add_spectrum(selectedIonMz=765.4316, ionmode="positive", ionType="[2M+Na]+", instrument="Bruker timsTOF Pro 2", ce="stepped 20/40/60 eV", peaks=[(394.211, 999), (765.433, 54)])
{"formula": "C21H29N3O3", "fragments": "394.211 C21H29N3NaO3+"}
